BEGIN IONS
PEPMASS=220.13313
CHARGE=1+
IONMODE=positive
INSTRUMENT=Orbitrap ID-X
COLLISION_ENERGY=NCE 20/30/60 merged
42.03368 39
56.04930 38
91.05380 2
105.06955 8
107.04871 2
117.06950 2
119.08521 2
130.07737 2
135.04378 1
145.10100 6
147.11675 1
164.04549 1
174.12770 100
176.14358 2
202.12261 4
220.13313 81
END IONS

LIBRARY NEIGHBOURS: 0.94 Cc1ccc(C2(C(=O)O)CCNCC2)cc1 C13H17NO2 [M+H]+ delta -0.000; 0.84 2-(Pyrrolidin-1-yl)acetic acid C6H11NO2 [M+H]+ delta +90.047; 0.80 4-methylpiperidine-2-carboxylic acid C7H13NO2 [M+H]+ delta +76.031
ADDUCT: [M+H]+
FORMULA: C13H17NO2
FRAGMENTS: 174.12770 C12H16N+; 56.04930 C3H6N+; 42.03368 C2H4N+
SMILES: Cc1cccc(C2(C(=O)O)CCNCC2)c1
NAME: 4-(3-methylphenyl)piperidine-4-carboxylic acid
